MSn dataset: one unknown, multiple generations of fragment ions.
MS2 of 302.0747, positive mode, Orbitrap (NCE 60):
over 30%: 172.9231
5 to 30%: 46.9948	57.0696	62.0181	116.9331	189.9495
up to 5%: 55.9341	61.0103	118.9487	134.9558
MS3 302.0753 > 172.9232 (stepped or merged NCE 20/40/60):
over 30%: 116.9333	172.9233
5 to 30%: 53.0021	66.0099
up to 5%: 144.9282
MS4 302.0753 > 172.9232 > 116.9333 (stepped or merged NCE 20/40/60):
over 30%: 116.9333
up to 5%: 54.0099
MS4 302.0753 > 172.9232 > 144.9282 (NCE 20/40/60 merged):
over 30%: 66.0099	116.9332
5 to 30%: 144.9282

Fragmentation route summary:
C13H21BrNO2+ -(C8H19N)-> C5H2BrO2+ -(C2O2)-> C3H2Br+
C13H21BrNO2+ -(C8H19N)-> C5H2BrO2+ -(CO)-> C4H2BrO+
ADDUCT: [M+H]+
FORMULA: C13H20BrNO2
SMILES: CC(C)CCCC(C)NC(=O)c1ccc(Br)o1
